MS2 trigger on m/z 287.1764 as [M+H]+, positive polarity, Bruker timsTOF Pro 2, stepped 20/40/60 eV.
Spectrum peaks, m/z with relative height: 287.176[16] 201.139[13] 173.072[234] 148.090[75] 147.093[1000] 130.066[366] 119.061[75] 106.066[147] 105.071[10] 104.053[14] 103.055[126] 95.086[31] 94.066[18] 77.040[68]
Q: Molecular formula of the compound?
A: C17H22N2O2
Q: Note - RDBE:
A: 8
Q: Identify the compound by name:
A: 3-(2-phenylethyl)-5-[2-(propan-2-yl)oxolan-3-yl]-1,2,4-oxadiazole
Q: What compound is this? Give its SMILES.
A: CC(C)C1OCCC1c1nc(CCc2ccccc2)no1
